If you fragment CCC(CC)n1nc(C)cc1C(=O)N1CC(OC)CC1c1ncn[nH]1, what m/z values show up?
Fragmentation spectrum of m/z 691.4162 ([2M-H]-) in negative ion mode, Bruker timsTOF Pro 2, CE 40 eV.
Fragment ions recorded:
313.178 15 | 345.204 100
